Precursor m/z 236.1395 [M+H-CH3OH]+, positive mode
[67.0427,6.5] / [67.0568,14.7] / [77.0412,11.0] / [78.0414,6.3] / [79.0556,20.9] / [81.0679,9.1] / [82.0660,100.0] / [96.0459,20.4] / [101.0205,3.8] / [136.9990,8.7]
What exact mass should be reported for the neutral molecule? 267.1583
Formulas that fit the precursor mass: C13H21N3O3 (+0.5 ppm), C11H23F2N3S (+1.4 ppm), C11H20F3N3O (+9.7 ppm); 11 CHNOPSFCl formulas within 10 ppm
What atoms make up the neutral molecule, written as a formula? C13H21N3O3
Proposed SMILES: COC1(C)CCN(C(=O)NCc2ncoc2C)CC1
MS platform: Bruker timsTOF Pro 2
Which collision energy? 60 eV
